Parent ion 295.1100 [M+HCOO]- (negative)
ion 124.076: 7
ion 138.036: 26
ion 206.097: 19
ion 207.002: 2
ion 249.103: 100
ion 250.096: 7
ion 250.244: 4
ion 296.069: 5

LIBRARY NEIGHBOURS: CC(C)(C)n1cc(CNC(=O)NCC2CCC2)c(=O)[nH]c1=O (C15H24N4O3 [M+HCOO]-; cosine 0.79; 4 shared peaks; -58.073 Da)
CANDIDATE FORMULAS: C13H15FN2O2 (+0.2 ppm), C8H16ClFN6 (+3.6 ppm), C11H20FO3P (-6.4 ppm), C12H20ClFO2 (-7.2 ppm); 14 CHNOPSFCl formulas within 10 ppm
FORMULA: C13H15FN2O2
SMILES: CC1CN(C(=O)c2ccc(F)cc2)CC1C(N)=O
INSTRUMENT: Bruker timsTOF Pro 2
COLLISION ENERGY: 20/40/60 eV combined
CCS: 166.3
